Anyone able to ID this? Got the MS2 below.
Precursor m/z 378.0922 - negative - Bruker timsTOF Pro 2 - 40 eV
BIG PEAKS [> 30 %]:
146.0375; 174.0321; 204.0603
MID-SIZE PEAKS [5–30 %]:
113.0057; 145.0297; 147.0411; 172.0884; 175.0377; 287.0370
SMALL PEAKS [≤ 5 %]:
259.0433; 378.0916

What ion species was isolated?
[M-H]-
Top-ranked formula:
C20H17N3O3S
Output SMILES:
Cc1nnc(SCc2cc(=O)oc3cc(O)ccc23)n1Cc1ccccc1
State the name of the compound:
4-{[(4-benzyl-5-methyl-4H-1,2,4-triazol-3-yl)sulfanyl]methyl}-7-hydroxy-2H-chromen-2-one
